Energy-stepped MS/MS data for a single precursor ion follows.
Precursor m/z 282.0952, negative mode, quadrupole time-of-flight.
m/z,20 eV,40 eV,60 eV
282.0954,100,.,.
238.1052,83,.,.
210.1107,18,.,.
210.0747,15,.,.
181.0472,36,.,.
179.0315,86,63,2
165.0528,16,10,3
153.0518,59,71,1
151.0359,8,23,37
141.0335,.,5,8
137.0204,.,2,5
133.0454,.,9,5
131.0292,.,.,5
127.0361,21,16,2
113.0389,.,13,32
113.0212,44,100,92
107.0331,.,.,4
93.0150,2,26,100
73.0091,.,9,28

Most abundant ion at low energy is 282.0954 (C14H14F2NO3-); at high energy it is 93.0150 (C6H2F-).
{"adduct": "[M-H]-", "fragments": "238.1052 C13H14F2NO-; 210.1107 C12H14F2N-; 210.0747 C11H10F2NO-; 181.0472 C10H7F2O-; 179.0315 C10H5F2O-; 165.0528 C10H7F2-; 153.0518 C9H7F2-; 151.0359 C9H5F2-", "formula": "C14H15F2NO3", "smiles": "CCN(CC(=O)O)C(=O)C1CC1c1ccc(F)c(F)c1"}
